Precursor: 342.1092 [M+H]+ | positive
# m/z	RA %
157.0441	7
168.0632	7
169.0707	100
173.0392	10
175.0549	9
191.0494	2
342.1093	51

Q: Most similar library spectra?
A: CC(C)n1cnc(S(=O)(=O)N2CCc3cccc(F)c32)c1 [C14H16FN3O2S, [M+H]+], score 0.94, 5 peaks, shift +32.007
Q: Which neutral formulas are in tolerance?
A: C20H14F3NO (-2.4 ppm), C15H17F2N3O2S (+2.8 ppm), C11H24N3O3PS2 (+6.6 ppm), C10H15F4N7S (-7.8 ppm), C7H16ClF4N7O2 (+8.5 ppm); 78 CHNOPSFCl formulas within 10 ppm
Q: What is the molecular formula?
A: C15H17F2N3O2S
Q: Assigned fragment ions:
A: 168.0632 C9H8F2N+
Q: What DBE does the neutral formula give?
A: 8
Q: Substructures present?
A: aniline nitrogen; sulfonamide; benzene ring; imidazole; aryl fluoride
Q: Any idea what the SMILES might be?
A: CCn1cc(S(=O)(=O)N2CCCc3cc(F)cc(F)c32)nc1C
Q: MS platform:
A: Bruker timsTOF Pro 2
Q: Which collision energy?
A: 20 eV
